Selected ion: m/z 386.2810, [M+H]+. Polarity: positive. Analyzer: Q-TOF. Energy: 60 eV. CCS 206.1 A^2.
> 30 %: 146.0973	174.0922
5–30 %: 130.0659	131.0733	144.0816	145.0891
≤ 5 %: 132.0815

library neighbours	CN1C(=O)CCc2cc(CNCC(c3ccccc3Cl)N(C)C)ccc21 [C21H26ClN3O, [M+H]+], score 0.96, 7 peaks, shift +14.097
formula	C23H35N3O2
fragments	174.0922 C11H12NO+; 146.0973 C10H12N+; 130.0659 C9H8N+
smiles	CN1C(=O)CCc2cc(CN3CCC(CCCN4CCOCC4)CC3)ccc21
